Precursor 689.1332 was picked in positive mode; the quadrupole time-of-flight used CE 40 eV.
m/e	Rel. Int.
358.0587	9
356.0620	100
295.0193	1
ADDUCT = [2M+Na]+
FORMULA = C14H15N5OS2
